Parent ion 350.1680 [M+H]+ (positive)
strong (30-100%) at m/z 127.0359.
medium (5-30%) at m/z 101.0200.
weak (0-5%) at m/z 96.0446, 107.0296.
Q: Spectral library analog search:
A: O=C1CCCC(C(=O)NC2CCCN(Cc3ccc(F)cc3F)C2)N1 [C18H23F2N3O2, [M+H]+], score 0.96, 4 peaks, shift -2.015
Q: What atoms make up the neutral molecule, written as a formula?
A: C18H21F2N3O2
Q: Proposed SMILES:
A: Cc1cc(CNC(=O)N(Cc2cc(F)ccc2F)C2CCCC2)no1
Q: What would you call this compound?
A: 1-cyclopentyl-1-[(2,5-difluorophenyl)methyl]-3-[(5-methyl-1,2-oxazol-3-yl)methyl]urea
Q: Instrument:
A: Bruker timsTOF Pro 2
Q: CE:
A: 60 eV
Q: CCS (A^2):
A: 180.8
